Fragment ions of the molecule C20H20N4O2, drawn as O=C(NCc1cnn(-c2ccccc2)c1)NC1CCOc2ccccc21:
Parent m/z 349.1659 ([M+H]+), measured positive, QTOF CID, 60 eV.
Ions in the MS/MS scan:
77.038 42 C6H5+
79.054 21 C6H7+
103.054 29 C8H7+
105.070 100 C8H9+
117.058 14 C8H7N+
128.050 20 C9H6N+
130.065 39 C9H8N+
133.065 21 C9H9O+
145.077 19 C9H9N2+
156.069 9 C10H8N2+
157.077 65 C10H9N2+
200.083 14 C11H10N3O+
